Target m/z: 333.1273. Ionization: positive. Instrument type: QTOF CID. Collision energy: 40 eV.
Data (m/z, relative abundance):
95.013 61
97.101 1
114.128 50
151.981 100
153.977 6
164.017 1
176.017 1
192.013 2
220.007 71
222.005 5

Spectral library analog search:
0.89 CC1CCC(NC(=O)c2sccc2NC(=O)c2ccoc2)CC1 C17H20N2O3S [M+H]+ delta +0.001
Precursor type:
[M+H]+
Neutral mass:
332.1195
Which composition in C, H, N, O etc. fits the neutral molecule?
C17H20N2O3S
Can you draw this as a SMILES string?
O=C(Nc1ccsc1C(=O)N1CCCCCCC1)c1ccoc1
